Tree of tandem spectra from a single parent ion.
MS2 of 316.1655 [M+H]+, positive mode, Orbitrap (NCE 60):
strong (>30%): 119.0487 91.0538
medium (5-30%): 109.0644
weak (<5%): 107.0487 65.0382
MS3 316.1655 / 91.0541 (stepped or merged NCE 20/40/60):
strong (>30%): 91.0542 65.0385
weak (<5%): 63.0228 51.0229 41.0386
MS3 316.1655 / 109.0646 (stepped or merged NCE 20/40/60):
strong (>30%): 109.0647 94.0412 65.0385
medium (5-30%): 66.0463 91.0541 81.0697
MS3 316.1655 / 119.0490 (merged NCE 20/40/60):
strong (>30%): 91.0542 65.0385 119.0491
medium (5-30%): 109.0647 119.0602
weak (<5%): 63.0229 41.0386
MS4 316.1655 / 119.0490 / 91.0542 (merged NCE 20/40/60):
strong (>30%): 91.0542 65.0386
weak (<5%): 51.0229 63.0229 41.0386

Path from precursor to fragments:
C17H22N3O3+, minus C10H15N3O3 gives C7H7+
C17H22N3O3+, minus C10H13N3O2 gives C7H9O+
C17H22N3O3+, minus C9H15N3O2 gives C8H7O+, minus CO gives C7H7+
- Molecular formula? C17H21N3O3
- Deduced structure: Cc1ccccc1C(=O)N1CCC2(CC1)C(=O)N(C)C(=O)N2C
